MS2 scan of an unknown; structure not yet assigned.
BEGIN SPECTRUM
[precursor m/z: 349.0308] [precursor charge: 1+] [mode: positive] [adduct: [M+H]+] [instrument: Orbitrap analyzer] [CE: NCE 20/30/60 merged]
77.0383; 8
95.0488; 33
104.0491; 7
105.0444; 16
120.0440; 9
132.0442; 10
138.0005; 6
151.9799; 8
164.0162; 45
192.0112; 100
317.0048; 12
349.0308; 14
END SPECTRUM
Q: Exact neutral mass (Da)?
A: 348.0238
Q: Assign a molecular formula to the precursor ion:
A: C15H13N2O4S2+
Q: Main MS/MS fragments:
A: 317.0048 C14H9N2O3S2+; 192.0112 C9H6NO2S+; 164.0162 C8H6NOS+
Q: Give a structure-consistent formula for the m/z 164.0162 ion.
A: C8H6NOS+
Q: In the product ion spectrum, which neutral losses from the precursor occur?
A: CH4O (methanol) to 317.0048
Q: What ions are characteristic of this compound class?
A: 77.0383 = phenyl
Q: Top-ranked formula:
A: C15H12N2O4S2
Q: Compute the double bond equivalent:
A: 11
Q: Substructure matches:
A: ester, amide, methoxy, thioether, benzene ring, thiophene
Q: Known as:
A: methyl 3-{[(1,3-benzoxazol-2-ylsulfanyl)acetyl]amino}-2-thiophenecarboxylate
Q: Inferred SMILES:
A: COC(=O)c1sccc1NC(=O)CSc1nc2ccccc2o1
